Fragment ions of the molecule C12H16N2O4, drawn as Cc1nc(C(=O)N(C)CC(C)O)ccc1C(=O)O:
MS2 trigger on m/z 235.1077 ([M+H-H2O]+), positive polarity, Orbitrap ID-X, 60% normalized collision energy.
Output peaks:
43.018  0.173 C2H3O+ | 53.038  0.127 C4H5+ | 63.023  0.217 | 65.038  0.284 | 80.049  0.595 C5H6N+ | 90.034  0.358 C6H4N+ | 93.033  0.691 | 94.029  0.308 C5H4NO+ | 108.044  1.000 C6H6NO+ | 118.029  0.475 C7H4NO+ | 136.039  0.962 C7H6NO2+ | 154.050  0.602
